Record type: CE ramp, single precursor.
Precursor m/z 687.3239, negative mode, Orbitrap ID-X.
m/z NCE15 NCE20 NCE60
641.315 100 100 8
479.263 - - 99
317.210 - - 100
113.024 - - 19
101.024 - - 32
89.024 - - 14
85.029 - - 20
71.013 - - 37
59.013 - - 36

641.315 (C32H49O13-) dominates at low energy and 317.210 (C20H29O3-) at high energy.
Adduct	[M+HCOO]-
Formula	C32H50O13
Name	Steviolbioside
Smiles	C=C1CC23CCC4C(C)(C(=O)O)CCCC4(C)C2CCC1(OC1OC(CO)C(O)C(O)C1OC1OC(CO)C(O)C(O)C1O)C3
Main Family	Asteraceae
